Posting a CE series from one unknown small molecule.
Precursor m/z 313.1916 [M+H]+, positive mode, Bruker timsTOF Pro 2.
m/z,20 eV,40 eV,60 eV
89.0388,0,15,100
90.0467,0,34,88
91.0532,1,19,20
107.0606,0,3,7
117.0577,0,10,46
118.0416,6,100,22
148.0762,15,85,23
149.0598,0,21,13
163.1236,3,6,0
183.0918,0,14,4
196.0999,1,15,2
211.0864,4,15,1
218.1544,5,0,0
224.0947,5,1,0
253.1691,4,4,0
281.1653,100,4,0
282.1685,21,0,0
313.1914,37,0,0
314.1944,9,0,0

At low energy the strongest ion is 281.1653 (C18H21N2O+), but at high energy 89.0388 (C7H5+) outgrows it.
Formula: C19H24N2O2
Smiles: COCc1ccc(C(=O)N(CC(C)(C)C)c2cccnc2)cc1
Name: N-(2,2-dimethylpropyl)-4-(methoxymethyl)-N-(pyridin-3-yl)benzamide
